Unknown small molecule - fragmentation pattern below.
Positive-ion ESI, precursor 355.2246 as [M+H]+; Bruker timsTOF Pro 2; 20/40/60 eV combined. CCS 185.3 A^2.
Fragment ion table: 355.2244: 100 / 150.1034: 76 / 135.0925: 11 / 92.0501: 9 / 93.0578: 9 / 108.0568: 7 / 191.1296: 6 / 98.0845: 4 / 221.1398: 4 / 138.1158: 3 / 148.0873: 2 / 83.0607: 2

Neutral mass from [M+H]+: 355.2246 - 1.0073 = 354.2173 Da.
Mass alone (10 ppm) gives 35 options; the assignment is C19H26N6O, error +1.5 ppm, RDBE 10.
Top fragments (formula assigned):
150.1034 C8H12N3+, loss of C11H15N3O
135.0925 C8H11N2+, loss of C11H16N4O
108.0568 C5H6N3+, loss of C14H21N3O
93.0578 C6H7N+, loss of C13H20N5O
92.0501 C6H6N+, loss of C13H21N5O
Interpreted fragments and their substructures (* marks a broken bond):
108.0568 *CN(*)c1cnn(C)c1
93.0578 *Cc1ccccn1
92.0501 *Cc1ccccn1
Solution: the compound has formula C19H26N6O and SMILES Cn1cc(N2CCCC(N3CCN(Cc4ccccn4)CC3)C2=O)cn1.
